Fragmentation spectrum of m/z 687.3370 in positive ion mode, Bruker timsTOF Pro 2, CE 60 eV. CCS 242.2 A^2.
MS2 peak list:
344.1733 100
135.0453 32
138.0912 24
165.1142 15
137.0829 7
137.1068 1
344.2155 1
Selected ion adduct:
[2M+H]+
Anyone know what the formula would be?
C17H21N5O3
Please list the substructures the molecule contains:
amide; tertiary amine; benzene ring
Putative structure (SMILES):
Cc1nnc2n1CCN(C(C)C(=O)NCc1ccc3c(c1)OCO3)C2
